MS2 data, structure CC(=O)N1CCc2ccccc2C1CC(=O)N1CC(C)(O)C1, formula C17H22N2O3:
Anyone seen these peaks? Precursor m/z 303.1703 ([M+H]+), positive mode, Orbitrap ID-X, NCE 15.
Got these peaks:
(130.086 19) (C6H12NO2+), (132.081 13) (C9H10N+), (172.097 3), (174.091 77) (C11H12NO+), (216.102 100) (C13H14NO2+), (303.171 29) (C17H23N2O3+)
